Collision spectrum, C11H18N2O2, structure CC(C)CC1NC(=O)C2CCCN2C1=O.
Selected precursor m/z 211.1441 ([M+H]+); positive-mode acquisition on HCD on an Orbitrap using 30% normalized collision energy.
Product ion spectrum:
strong (>30%): 70.0648 [C4H8N+] 211.1445 [C11H19N2O2+]
medium (5-30%): 114.0912 [C6H12NO+] 138.1276 [C9H16N+] 183.1493 [C10H19N2O+]
weak (<5%): 72.0440 [C3H6NO+] 86.0961 [C5H12N+] 155.1539 [C9H19N2+] 166.1216
